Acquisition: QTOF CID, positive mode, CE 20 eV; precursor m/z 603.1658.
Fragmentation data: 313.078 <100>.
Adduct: [2M+Na]+
Formula: C12H13F3N2O3
Precursor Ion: C24H26F6N4NaO6+
